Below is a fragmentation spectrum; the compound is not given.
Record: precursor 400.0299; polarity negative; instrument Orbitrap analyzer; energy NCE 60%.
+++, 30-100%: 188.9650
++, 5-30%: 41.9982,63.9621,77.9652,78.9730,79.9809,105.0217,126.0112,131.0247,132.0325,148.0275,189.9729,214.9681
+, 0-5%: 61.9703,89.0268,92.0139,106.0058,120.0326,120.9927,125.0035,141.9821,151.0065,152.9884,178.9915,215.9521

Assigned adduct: [M+Cl]-. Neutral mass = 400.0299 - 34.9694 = 365.0605 Da.
Of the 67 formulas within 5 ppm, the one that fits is C16H16ClN3O3S (+1.1 ppm, RDBE 10).
Breaking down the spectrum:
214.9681 C7H4ClN2O2S-, loss of C9H12ClNO
189.9729 C6H5ClNO2S-, loss of C10H11ClN2O
131.0247 C7H3N2O-, loss of C9H13Cl2NO2S
126.0112 C6H5ClN-, loss of C10H11ClN2O3S
79.9809 H2NO2S-, loss of C16H14Cl2N2O
78.9730 HNO2S-, loss of C16H15Cl2N2O
77.9652 NO2S-, loss of C16H16Cl2N2O
63.9621 O2S-, loss of C16H16Cl2N3O
41.9982 CNO-, loss of C15H16Cl2N2O2S; cyanate
Thus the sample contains Indapamide (C16H16ClN3O3S), drawn as CC1Cc2ccccc2N1NC(=O)c1ccc(Cl)c(S(N)(=O)=O)c1.
